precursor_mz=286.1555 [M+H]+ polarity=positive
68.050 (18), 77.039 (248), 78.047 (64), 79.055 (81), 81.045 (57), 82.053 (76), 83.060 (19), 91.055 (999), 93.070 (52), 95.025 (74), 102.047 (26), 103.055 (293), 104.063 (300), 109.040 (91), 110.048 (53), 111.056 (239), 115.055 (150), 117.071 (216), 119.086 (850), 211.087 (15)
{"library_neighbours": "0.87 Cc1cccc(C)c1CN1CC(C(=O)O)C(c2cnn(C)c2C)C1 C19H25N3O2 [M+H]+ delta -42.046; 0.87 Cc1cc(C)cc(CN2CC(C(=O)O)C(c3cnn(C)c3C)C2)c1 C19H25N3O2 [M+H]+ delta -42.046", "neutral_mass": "285.1477", "candidate_formulas": "C10H25Cl2N5 (-1.7 ppm), C16H19N3O2 (+1.7 ppm), C8H23N5O4S (+4.0 ppm); 20 CHNOPSFCl formulas within 10 ppm", "formula": "C16H19N3O2", "groups": "amide; methoxy; benzene ring; pyrimidine", "smiles": "COc1nccc(C(=O)N(C)Cc2cc(C)ccc2C)n1", "instrument": "Bruker timsTOF Pro 2", "collision_energy": "60 eV", "ccs": "163.9"}
